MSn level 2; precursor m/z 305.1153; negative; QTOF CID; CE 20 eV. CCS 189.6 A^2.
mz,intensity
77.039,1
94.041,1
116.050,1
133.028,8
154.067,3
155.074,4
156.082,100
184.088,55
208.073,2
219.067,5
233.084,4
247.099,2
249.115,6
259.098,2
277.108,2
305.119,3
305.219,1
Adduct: [M-H]-
Composition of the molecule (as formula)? C16H14N6O
SMILES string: O=C(Nc1cncnc1)c1nnn(-c2ccccc2)c1C1CC1
What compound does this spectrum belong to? 5-cyclopropyl-1-phenyl-N-(pyrimidin-5-yl)-1H-1,2,3-triazole-4-carboxamide
